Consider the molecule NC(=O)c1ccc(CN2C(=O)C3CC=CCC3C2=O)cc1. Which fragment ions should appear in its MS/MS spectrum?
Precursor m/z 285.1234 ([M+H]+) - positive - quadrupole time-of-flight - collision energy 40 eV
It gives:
# strong, > 30 %
134.0609 [C8H8NO+],106.0658 [C7H8N+]
# medium, 5–30 %
268.0970 [C16H14NO3+],91.0551 [C7H7+],79.0550 [C6H7+],77.0397 [C6H5+]
# weak, ≤ 5 %
214.0507 [C12H8NO3+],132.0456 [C8H6NO+]
